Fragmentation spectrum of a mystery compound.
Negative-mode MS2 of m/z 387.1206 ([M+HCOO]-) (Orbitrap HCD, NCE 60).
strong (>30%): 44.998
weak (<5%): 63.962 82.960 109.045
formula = C13H21F3N2O3S
smiles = CC(C)NC(=O)CN1CC2C(C(F)(F)F)(CCCS2(=O)=O)C1
